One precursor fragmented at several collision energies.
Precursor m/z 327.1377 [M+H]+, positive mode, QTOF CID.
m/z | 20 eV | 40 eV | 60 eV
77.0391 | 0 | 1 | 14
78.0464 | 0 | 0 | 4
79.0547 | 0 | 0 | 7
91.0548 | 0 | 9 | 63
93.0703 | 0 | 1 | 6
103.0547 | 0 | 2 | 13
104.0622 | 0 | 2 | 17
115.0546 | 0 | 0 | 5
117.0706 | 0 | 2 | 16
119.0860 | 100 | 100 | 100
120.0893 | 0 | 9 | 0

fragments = 119.0860 C9H11+; 117.0706 C9H9+; 104.0622 C8H8+; 103.0547 C8H7+; 91.0548 C7H7+; 77.0391 C6H5+
formula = C15H22N2O4S
smiles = Cc1cc(C)cc(CNS(=O)(=O)N2CCC(C(=O)O)CC2)c1
